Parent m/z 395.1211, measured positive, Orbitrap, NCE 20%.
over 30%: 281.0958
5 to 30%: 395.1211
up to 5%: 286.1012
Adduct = [M+H]+
Candidate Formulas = C17H14N8O4 (+0.1 ppm), C17H22N4O3S2 (+1.2 ppm), C26H19O2P (+4.0 ppm), C14H27Cl2F2N2O2P (-4.3 ppm); 95 CHNOPSFCl formulas within 5 ppm
Formula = C17H22N4O3S2
Fragments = 281.0958 C13H17N2O3S+
Class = Pyrrolidines / Phenylpyrrolidines
Smiles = Cc1cnc(NC(=O)c2cc(S(=O)(=O)N(C)C)ccc2N2CCCC2)s1
